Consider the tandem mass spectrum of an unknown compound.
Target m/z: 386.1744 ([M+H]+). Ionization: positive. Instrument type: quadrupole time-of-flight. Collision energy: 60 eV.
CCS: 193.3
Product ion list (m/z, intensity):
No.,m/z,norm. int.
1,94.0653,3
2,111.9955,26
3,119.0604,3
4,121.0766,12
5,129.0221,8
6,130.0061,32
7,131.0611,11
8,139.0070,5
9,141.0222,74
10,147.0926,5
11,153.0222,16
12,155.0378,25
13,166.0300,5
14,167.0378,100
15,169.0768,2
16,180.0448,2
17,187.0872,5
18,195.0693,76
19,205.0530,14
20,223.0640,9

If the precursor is [M+H]+, then M = 386.1744 - 1.0073 = 385.1671 Da.
81 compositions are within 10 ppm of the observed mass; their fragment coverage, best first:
C20H24ClN5O +0.5 ppm, 100%
C19H24N5O2P +0.9 ppm, 100%
C18H20FN7O2 +2.3 ppm, 100%
C18H23N7OS -3.5 ppm, 100%
Same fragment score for C20H24ClN5O and C19H24N5O2P; reported formula C20H24ClN5O (error +0.5 ppm, RDBE 11).
Assign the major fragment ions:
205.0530 C11H10ClN2+, loss of C9H15N3O
195.0693 C10H12ClN2+, loss of C10H13N3O
167.0378 C8H8ClN2+, loss of C12H17N3O
155.0378 C7H8ClN2+, loss of C13H17N3O
153.0222 C7H6ClN2+, loss of C13H19N3O
141.0222 C6H6ClN2+, loss of C14H19N3O
131.0611 C8H7N2+, loss of C12H18ClN3O
121.0766 C7H9N2+, loss of C13H16ClN3O
111.9955 C5H3ClN+, loss of C15H22N4O
Substructure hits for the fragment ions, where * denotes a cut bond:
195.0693 *C1CCCN(c2ncccc2Cl)C1
111.9955 *c1ncccc1Cl
The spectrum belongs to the C20H24ClN5O compound O=C(C1CCCN(c2ncccc2Cl)C1)N1CCN(c2ccccn2)CC1.
